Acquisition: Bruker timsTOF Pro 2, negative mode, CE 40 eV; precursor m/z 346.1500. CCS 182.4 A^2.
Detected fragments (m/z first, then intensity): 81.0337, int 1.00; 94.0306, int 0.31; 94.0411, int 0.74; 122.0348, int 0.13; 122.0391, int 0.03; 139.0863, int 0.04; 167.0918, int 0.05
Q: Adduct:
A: [M-H]-
Q: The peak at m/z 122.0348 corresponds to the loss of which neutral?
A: C9H15F3N2O
Q: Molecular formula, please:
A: C14H20F3N5O2
Q: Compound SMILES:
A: CN(C)C(=O)Cn1ccc(NC(=O)NC(C)(C2CC2)C(F)(F)F)n1
